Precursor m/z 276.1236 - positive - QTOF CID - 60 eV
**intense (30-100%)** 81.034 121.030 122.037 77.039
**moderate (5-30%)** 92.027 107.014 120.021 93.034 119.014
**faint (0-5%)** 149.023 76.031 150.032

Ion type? [M+H]+. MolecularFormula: C15H17NO4. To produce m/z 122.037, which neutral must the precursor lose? C8H12NO2. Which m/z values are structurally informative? 77.039 = phenyl. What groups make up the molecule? amide; methoxy; benzene ring; furan. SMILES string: COc1cccc(C(=O)N(C)Cc2ccco2)c1OC.
